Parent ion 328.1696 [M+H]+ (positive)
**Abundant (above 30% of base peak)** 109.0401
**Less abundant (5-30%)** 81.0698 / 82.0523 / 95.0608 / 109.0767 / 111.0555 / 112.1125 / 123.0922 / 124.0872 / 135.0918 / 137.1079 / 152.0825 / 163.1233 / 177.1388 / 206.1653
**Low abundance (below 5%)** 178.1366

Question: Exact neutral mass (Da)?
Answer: 327.1617
Question: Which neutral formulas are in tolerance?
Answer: C15H25N3O3S (+2.0 ppm), C11H25N3O8 (-5.6 ppm), C12H29N3O3S2 (-8.3 ppm); 35 CHNOPSFCl formulas within 10 ppm
Question: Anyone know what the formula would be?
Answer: C15H25N3O3S
Question: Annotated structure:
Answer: CCn1nc(C)cc1C(=O)N(C)C1CCCCC1S(C)(=O)=O
Question: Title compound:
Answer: 1-ethyl-N-(2-methanesulfonylcyclohexyl)-N,3-dimethyl-1H-pyrazole-5-carboxamide
Question: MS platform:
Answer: Bruker timsTOF Pro 2
Question: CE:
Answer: 60 eV
Question: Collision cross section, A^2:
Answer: 175.7
